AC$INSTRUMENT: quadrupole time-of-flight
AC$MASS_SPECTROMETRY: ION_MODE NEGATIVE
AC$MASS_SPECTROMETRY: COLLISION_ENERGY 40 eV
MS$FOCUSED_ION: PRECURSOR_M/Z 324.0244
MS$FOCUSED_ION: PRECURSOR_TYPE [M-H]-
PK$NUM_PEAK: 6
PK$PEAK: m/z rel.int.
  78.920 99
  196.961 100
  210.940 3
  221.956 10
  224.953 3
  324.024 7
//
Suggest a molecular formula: C14H16BrNO3. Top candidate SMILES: C1(O)CCCC1NC(=O)C1COc2ccc(Br)cc21. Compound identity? rac-5-bromo-N-[(1R,2R)-2-hydroxycyclopentyl]-2,3-dihydro-1-benzofuran-3-carboxamide.
